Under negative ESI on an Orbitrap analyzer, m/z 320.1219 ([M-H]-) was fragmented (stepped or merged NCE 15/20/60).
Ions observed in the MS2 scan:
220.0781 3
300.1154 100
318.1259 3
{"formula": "C16H17F2N3O2", "smiles": "Cn1cc(NC(=O)C2(c3ccc(F)cc3F)CCOCC2)cn1"}
